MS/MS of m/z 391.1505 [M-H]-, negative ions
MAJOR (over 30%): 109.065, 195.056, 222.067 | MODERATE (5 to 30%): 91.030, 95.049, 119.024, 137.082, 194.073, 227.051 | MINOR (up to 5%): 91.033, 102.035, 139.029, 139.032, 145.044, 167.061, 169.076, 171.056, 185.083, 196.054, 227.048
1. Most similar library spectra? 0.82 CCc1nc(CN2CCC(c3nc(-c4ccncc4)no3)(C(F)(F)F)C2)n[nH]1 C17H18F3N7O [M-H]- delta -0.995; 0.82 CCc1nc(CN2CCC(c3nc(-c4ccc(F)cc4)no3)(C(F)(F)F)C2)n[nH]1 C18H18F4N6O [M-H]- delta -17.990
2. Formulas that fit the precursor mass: C18H19F3N6O (+1.4 ppm), C18H25ClN6S (+7.1 ppm), C15H23ClF2N6O2 (+9.9 ppm); 129 CHNOPSFCl formulas within 10 ppm
3. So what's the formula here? C18H19F3N6O
4. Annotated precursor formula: C18H18F3N6O-
5. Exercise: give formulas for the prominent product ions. 195.056 C12H7N2O-; 169.076 C11H9N2-; 139.029 C9H3N2-; 137.082 C6H9N4-; 91.030 C5H3N2-
6. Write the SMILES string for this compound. n1[nH]c(CC)nc1CN1CCC(c2nc(-c3ccccc3)no2)(C(F)(F)F)C1
7. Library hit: 5-{1-[(5-ethyl-1H-1,2,4-triazol-3-yl)methyl]-3-(trifluoromethyl)pyrrolidin-3-yl}-3-phenyl-1,2,4-oxadiazole
8. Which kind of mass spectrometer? Bruker timsTOF Pro 2
9. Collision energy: 60 eV
10. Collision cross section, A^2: 188.7
